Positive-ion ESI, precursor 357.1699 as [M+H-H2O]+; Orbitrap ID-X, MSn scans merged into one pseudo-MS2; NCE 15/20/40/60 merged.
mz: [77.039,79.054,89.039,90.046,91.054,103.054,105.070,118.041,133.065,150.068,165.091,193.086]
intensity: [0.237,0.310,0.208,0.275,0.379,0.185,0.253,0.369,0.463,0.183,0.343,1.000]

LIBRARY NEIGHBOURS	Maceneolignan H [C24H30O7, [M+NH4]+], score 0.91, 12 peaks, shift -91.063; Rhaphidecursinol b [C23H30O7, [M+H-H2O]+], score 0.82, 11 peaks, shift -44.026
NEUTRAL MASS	374.1729
FORMULA	C21H26O6
FRAGMENTS	193.086 C11H13O3+, 165.091 C10H13O2+, 133.065 C9H9O+, 118.041 C8H6O+, 91.054 C7H7+
SMILES	C=CCc1cc(OC)c(OC(C)C(O)c2ccc(O)c(OC)c2)c(OC)c1
NAME	Myrislignan
MAIN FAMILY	Myristicaceae
